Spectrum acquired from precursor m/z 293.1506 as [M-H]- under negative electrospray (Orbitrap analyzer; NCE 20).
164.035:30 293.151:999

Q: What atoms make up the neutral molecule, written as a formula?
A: C15H22N2O4
Q: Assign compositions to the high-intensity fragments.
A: 164.035 C8H6NO3-
Q: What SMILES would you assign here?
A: O=c1cc(O)cc(C)n1CC(=O)NC1(CC)CCOCC1
